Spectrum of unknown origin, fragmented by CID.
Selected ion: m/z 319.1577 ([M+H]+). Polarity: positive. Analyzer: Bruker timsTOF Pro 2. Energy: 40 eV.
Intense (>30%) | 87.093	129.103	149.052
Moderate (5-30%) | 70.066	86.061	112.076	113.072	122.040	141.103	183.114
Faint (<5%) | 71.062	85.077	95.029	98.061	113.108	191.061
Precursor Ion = C16H20FN4O2+
Formula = C16H19FN4O2
Smiles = CC(=O)N1CCN(C(=O)CCNc2ccc(F)cc2C#N)CC1
